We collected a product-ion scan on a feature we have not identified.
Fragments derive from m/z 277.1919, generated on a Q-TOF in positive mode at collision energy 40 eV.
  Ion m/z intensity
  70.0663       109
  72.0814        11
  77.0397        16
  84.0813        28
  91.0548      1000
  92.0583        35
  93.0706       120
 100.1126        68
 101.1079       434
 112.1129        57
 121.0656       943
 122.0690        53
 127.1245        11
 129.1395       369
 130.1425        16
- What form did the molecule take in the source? [M+H]+
- Monoisotopic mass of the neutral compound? 276.1838
- Elemental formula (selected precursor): C16H25N2O2+
- Give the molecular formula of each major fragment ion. 129.1395 C7H17N2+, 121.0656 C8H9O+, 101.1079 C5H13N2+, 93.0706 C7H9+, 91.0548 C7H7+
- Label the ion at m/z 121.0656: C8H9O+
- Interpret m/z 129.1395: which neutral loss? C9H8O2
- Identify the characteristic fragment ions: 91.0548 = benzyl/tropylium; 70.0663 = pyrrolinium (proline/pyrrolidine immonium)
- What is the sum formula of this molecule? C16H24N2O2
- Ring/double-bond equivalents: 6
- Which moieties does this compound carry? amide; methoxy; secondary amine; benzene ring; pyrrolidine
- SMILES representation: CCCN(C(=O)Cc1ccccc1OC)C1CCNC1
- Molecule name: 2-(2-methoxyphenyl)-N-propyl-N-(pyrrolidin-3-yl)acetamide
